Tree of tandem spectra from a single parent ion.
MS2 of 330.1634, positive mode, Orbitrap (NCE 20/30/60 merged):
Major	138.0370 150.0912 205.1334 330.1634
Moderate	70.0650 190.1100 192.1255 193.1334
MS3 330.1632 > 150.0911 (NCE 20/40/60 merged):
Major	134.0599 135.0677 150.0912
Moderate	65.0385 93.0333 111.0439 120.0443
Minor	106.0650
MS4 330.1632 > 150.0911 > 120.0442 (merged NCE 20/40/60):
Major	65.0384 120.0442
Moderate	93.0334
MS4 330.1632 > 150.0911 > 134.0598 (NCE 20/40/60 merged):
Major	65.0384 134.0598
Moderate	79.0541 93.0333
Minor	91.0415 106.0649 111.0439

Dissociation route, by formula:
C18H24N3OS+ -(C9H12N2S)-> C9H12NO+ -(C2H6)-> C7H6NO+
C18H24N3OS+ -(C9H12N2S)-> C9H12NO+ -(CH4)-> C8H8NO+
Which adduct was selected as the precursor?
[M+H]+
Determine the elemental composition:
C18H23N3OS
Propose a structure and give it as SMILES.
COc1ccccc1N1CCN(Cc2nc3c(s2)CCC3)CC1
